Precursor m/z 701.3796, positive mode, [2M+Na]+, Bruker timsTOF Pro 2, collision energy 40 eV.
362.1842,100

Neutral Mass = 339.1947
Formula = C20H25N3O2
Precursor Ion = C40H50N6NaO4+
